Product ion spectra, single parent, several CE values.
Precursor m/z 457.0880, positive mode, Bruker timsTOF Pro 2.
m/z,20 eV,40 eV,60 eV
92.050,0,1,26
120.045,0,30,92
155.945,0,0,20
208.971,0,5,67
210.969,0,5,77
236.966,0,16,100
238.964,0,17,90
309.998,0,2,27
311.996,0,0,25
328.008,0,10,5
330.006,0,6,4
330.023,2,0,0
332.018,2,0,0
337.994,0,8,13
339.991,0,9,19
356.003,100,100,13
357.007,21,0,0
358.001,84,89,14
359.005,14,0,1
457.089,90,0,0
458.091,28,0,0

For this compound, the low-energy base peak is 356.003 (C16H11BrN3O2+) and the high-energy base peak is 236.966 (C9H6BrN2O+).
ADDUCT	[M+H]+
FORMULA	C21H21BrN4O3
SMILES	O=C(NCC1CCCO1)c1ccccc1NCc1cc(=O)n2cc(Br)ccc2n1
